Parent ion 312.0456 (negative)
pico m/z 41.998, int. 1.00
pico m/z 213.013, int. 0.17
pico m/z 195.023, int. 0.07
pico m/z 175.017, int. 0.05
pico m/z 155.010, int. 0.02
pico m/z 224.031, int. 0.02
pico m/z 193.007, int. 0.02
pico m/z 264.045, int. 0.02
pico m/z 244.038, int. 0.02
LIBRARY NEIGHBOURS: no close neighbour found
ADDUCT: [M-H]-
CANDIDATE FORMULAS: C15H9ClFN5 (-0.6 ppm), C12H9F6NO2 (-2.8 ppm), C12H10ClF2N5O (-4.2 ppm), C9H13F2N3O5S (-4.9 ppm), C11H15F3NO2PS (+5.0 ppm); 36 CHNOPSFCl formulas within 5 ppm
FORMULA: C12H9F6NO2
PRECURSOR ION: C12H8F6NO2-
FRAGMENTS: 213.013 C8H3F6-; 195.023 C8H4F5-; 175.017 C8H3F4-; 41.998 CNO-
DIAGNOSTIC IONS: 41.998 = cyanate
SMILES: CC1NC(=O)OC1c1cc(C(F)(F)F)cc(C(F)(F)F)c1
INSTRUMENT: Orbitrap ID-X
COLLISION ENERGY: 60% (normalized)
